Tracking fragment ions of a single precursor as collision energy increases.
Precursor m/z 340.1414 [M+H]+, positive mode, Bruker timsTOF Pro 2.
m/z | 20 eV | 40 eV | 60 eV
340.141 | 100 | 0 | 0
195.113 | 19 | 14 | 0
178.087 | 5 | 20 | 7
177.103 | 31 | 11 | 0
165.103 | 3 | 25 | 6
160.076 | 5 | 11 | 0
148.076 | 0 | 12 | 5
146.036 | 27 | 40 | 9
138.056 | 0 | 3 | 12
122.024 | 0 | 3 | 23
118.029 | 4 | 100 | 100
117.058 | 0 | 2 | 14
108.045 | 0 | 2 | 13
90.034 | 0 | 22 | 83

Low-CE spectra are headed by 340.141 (C17H18N5O3+); high-CE spectra are headed by 118.029 (C7H4NO+).
FRAGMENTS	195.113 C10H15N2O2+; 178.087 C10H12NO2+; 177.103 C10H13N2O+; 165.103 C9H13N2O+; 160.076 C10H10NO+; 148.076 C9H10NO+; 146.036 C7H4N3O+; 138.056 C7H8NO2+
FORMULA	C17H17N5O3
SMILES	c1(OC)ccc(C2OCCC2NC(=O)c2ccc3[nH]nnc3c2)cn1
NAME	N-[(2R,3S)-2-(6-methoxypyridin-3-yl)oxolan-3-yl]-1H-1,2,3-benzotriazole-5-carboxamide
